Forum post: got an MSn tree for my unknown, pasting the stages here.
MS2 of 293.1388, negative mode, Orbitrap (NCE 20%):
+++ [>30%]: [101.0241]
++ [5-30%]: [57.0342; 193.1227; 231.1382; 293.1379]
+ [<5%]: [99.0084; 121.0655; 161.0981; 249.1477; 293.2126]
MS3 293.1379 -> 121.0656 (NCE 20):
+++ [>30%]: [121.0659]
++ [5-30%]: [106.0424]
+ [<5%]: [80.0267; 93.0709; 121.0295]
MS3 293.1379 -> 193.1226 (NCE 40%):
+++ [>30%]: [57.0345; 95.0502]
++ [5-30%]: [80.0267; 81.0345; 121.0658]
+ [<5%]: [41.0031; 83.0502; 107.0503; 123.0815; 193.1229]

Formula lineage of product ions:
C16H21O5- -(C8H12O4)-> C8H9O-
C16H21O5- -(C4H4O3)-> C12H17O2-
adduct	[M-H]-
formula	C16H22O5
class	Fatty acids and conjugates
np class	Fatty acids; Eicosanoids
smiles	CC(=O)CCCC=CC1CC(=O)CC1C(O)C=CC(=O)O
name	(E)-4-hydroxy-4-[4-oxo-2-[(E)-6-oxohept-1-enyl]cyclopentyl]but-2-enoic acid
reported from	Mallotus nudiflorus, Cylindrocarpon obtusisporum
